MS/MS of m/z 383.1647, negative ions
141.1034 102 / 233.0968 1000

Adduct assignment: [M+HCOO]-. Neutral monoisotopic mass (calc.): 338.1664. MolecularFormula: C17H26N2O3S. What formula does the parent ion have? C18H27N2O5S-. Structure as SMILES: O=C(NCCS(=O)(=O)CCc1ccccc1)N1CCCCCC1. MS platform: Bruker timsTOF Pro 2. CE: stepped 20/40/60 eV. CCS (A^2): 191.7.
